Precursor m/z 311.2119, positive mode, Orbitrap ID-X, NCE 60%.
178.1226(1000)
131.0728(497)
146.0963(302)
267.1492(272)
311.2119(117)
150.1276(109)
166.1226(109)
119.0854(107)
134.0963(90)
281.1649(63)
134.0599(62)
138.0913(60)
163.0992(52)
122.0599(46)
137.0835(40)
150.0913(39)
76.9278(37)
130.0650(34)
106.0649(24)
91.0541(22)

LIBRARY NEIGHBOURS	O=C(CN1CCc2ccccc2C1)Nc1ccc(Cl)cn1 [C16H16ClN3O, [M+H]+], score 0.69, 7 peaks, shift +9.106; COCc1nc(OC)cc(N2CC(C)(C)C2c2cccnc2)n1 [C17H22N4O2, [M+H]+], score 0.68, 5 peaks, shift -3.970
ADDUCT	[M+H]+
FORMULA	C20H26N2O
FRAGMENTS	267.1492 C17H19N2O+, 166.1226 C10H16NO+, 150.1276 C10H16N+, 146.0963 C10H12N+, 131.0728 C9H9N+
SMILES	CCN(CC)c1ccc(C=Nc2c(C)cc(C)cc2C)c(O)c1
